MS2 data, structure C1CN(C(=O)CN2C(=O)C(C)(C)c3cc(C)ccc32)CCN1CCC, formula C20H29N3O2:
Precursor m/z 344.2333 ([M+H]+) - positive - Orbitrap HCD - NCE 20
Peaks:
HIGH: 344.2329
MID: 188.1070, 129.1386, 216.1020
